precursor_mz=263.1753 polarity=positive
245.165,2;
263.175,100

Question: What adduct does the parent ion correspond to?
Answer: [M+H]+
Question: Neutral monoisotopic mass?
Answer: 262.1681
Question: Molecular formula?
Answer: C15H22N2O2
Question: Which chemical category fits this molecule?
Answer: Matrine alkaloids
Question: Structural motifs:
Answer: lactam; piperidine
Question: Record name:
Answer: Oxysophocarpine
Question: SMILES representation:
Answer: O=C1C=CCC2C3CCC[N+]4([O-])CCCC(CN12)C34
Question: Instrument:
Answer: Orbitrap ID-X
Question: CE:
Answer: NCE 20
